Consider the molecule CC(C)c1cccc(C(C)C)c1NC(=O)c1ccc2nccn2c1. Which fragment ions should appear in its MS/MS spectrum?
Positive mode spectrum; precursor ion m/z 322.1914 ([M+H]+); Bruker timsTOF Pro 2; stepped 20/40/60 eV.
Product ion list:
[117.0457 5] = C7H5N2+
[118.0534 13] = C7H6N2+
[119.0607 7] = C7H7N2+
[147.0560 3] = C8H7N2O+
[222.1040 7]
[236.1110 10]
[238.0988 9] = C14H12N3O+
[248.1193 3] = C16H14N3+
[264.1397 15]
[280.1456 17] = C17H18N3O+
[322.1931 100] = C20H24N3O+
